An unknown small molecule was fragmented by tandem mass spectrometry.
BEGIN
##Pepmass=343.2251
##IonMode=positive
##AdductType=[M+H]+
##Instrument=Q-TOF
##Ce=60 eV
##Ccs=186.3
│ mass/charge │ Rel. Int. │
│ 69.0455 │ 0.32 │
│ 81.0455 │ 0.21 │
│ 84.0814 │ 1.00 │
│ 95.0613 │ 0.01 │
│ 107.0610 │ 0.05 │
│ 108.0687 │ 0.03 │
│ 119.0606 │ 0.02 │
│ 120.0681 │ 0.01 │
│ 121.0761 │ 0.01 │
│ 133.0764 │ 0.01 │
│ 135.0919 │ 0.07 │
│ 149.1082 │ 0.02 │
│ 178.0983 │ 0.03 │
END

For [M+H]+ the neutral molecule weighs 343.2251 - 1.0073 = 342.2178.
Mass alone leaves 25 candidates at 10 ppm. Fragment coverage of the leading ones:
C15H27FN6O2 -0.4 ppm, 100%
C16H31N4O2P -1.9 ppm, 100%
C18H26N6O +3.0 ppm, 100%
Coverage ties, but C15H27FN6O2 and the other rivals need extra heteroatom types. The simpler C18H26N6O is right (+3.0 ppm; RDBE 9).
Fragment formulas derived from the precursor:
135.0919 C8H11N2+, loss of C10H16N4O
108.0687 C6H8N2+, loss of C12H19N4O
107.0610 C6H7N2+, loss of C12H20N4O
84.0814 C5H10N+, loss of C13H17N5O; tetrahydropyridinium (piperidine type)
81.0455 C4H5N2+, loss of C14H22N4O
69.0455 C3H5N2+, loss of C15H22N4O
Fragment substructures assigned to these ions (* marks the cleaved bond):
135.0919 *c1ccn(C2CCCC2)n1
108.0687 *CCC(*)c1ncc[nH]1
107.0610 *CCC(*)c1ncc[nH]1
84.0814 *C1CCCCN1*
Confirmed: c1cnc(C2CCCCN2C(=O)NCc2ccn(C3CCCC3)n2)[nH]1 (C18H26N6O).
